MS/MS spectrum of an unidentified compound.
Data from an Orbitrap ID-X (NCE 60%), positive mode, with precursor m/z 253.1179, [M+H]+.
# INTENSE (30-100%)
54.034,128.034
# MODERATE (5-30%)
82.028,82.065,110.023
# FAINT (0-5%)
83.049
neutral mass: 252.1110
fragments: 110.023 C5H4NO2+; 82.065 C5H8N+; 82.028 C4H4NO+; 54.034 C3H4N+
formula: C12H16N2O4
smiles: Cc1nc(C(=O)N2CCC(CC(=O)O)CC2)co1
